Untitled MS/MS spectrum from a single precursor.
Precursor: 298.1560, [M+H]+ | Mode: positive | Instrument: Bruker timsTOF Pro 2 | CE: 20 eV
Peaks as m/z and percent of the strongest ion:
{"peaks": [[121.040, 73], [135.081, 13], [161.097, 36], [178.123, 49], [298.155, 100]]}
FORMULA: C17H19N3O2
SMILES: COc1ccc2c(c1)CCCN(C(=O)Nc1cccnc1)C2
